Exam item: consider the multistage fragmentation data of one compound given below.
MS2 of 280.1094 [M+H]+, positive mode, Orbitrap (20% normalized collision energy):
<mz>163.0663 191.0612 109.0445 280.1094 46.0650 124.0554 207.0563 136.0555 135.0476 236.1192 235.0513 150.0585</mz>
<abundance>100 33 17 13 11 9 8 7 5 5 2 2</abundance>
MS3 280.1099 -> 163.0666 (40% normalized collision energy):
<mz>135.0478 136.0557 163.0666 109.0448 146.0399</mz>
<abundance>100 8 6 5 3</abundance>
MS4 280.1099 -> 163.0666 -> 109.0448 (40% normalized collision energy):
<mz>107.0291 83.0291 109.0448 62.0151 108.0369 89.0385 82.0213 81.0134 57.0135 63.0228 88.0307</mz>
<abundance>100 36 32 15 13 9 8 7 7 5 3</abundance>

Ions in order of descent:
C13H15FN3O3+ -(C4H7NO3)-> C9H8FN2+ -(C2H2N2)-> C7H6F+
FORMULA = C13H14FN3O3
SMILES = CN(C)C(=O)Cn1c(Cc2ccc(F)cc2)noc1=O
